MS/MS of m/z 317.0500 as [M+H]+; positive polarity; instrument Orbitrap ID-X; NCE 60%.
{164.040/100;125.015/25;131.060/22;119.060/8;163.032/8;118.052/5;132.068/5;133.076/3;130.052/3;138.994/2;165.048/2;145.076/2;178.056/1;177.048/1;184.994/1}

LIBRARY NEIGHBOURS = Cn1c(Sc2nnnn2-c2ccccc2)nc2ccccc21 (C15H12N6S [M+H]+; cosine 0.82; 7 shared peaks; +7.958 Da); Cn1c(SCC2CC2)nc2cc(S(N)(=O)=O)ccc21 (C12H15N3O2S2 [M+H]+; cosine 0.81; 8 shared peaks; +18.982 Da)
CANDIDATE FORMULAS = C8H12Cl2F2N6O (+3.0 ppm), C7H12F4O9 (+3.1 ppm), C16H13ClN2OS (-3.1 ppm), C9H13FO11 (-4.6 ppm); 41 CHNOPSFCl formulas within 5 ppm
FORMULA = C16H13ClN2OS
DIAGNOSTIC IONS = 125.015 = chlorobenzyl
RDBE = 11
GROUPS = ketone, thioether, benzene ring, imidazole, aryl chloride
SMILES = Cn1c(SCC(=O)c2ccc(Cl)cc2)nc2ccccc21
NAME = 1-(4-chlorophenyl)-2-[(1-methyl-1H-benzimidazol-2-yl)sulfanyl]ethanone
